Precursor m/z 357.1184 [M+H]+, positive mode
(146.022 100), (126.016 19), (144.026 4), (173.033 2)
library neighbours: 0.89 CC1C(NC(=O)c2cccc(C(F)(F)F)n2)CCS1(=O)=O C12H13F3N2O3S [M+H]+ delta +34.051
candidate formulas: C18H17FN4OS (+1.2 ppm), C17H19ClF2N2O2 (+2.3 ppm), C10H21F4N2O5P (-3.6 ppm), C15H15F3N4O3 (+4.2 ppm), C14H23ClF2N2O2S (-7.2 ppm); 100 CHNOPSFCl formulas within 10 ppm
formula: C15H15F3N4O3
fragments: 146.022 C6H3F3N+
groups: amide, pyridine, morpholine, trifluoromethyl
smiles: n1c(C(=O)N2CC(C)OC(c3nnc(C)o3)C2)cccc1C(F)(F)F
name: (2R,6R)-2-methyl-6-(5-methyl-1,3,4-oxadiazol-2-yl)-4-[6-(trifluoromethyl)pyridine-2-carbonyl]morpholine
instrument: Bruker timsTOF Pro 2
collision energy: 60 eV
